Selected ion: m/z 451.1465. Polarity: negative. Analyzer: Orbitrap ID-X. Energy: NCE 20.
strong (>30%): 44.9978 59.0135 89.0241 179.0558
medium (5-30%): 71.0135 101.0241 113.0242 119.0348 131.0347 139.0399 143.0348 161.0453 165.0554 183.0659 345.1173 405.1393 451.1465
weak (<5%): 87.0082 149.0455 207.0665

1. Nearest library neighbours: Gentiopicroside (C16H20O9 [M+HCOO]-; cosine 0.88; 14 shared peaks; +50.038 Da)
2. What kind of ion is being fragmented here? [M+HCOO]-
3. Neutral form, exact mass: 406.1475
4. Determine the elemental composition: C17H26O11
5. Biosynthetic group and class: Terpenoids > Monoterpenoids
6. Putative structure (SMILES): CC(=O)OC1(C)CC(O)C2(O)C=COC(OC3OC(CO)C(O)C(O)C3O)C12
7. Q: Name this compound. 8-O-Acetylharpagide
8. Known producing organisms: Ajuga decumbens, Ajuga reptans, Scrophularia scorodonia, Ajuga taiwanensis and others
